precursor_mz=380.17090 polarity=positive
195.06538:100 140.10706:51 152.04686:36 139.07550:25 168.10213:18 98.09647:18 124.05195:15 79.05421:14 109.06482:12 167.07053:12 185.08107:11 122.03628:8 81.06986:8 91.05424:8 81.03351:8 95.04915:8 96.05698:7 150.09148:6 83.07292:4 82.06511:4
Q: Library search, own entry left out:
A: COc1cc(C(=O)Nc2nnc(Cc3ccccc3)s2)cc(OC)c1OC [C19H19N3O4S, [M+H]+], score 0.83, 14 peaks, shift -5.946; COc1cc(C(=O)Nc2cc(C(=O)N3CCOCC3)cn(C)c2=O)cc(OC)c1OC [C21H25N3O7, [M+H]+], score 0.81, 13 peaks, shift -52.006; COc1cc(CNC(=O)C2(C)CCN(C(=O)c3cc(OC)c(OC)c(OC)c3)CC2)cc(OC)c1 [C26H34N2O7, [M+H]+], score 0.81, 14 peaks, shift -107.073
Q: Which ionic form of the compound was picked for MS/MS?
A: [M+H]+
Q: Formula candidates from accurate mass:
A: C14H22N9O2P (+0.6 ppm), C15H30ClN5S2 (+1.3 ppm), C19H25NO7 (+1.4 ppm); 40 CHNOPSFCl formulas within 5 ppm
Q: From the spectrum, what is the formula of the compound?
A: C19H25NO7
Q: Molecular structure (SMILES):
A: COc1cc(C(=O)OC2(C(=O)O)CC3CCC(C2)N3C)cc(OC)c1OC
Q: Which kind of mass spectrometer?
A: Orbitrap ID-X
Q: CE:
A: NCE 60
